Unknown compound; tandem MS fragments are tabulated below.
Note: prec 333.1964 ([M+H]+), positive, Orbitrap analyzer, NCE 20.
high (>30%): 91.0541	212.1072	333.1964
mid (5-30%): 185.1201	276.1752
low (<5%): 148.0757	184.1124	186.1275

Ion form [M+H]+; neutral M computed as 333.1964 - 1.0073 = 332.1891.
14 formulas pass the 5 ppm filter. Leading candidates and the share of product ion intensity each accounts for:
C14H26ClFN6 -0.1 ppm, 86%
C22H24N2O +0.8 ppm, 100%
C12H22F2N8O +2.0 ppm, 100%
C19H25FN2O2 -2.7 ppm, 88%
C14H28N4O3S +2.7 ppm, 72%
Fragment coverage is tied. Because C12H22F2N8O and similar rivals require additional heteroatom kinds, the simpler C22H24N2O is chosen (+0.8 ppm; RDBE 12).
Top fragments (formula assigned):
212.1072 C14H14NO+, loss of C8H11N
185.1201 C13H15N+, loss of C9H10NO
91.0541 C7H7+, loss of C15H18N2O; benzyl/tropylium
Q: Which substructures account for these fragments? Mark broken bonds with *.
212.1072 *C(=O)c1cc(-c2ccc(C)c(C)c2)[nH]c1C
185.1201 *c1cc(-c2ccc(C)c(C)c2)[nH]c1C
91.0541 *Cc1ccccc1
These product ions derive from Cc1ccc(-c2cc(C(=O)N(C)Cc3ccccc3)c(C)[nH]2)cc1C, molecular formula C22H24N2O.
